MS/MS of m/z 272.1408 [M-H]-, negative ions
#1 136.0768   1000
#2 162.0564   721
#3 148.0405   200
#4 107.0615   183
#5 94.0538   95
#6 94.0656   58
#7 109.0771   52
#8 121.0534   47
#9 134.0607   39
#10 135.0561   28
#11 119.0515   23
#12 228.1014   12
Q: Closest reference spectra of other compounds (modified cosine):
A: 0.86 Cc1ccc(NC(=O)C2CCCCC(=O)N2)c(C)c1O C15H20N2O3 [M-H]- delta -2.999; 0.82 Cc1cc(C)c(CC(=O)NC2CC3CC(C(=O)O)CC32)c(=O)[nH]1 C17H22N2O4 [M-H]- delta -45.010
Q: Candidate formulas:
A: C15H19N3O2 (+1.3 ppm), C12H20FN3O3 (-2.9 ppm), C12H23ClF3N (+3.5 ppm), C8H16FN9O (+6.9 ppm); 12 CHNOPSFCl formulas within 10 ppm
Q: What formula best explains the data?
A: C15H19N3O2
Q: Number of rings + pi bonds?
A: 8
Q: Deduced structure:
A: N(C(=O)Cc1c(C)n[nH]c1C)c1cc(O)c(C)cc1C
Q: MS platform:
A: Bruker timsTOF Pro 2
Q: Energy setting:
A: 40 eV
Q: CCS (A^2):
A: 164.3
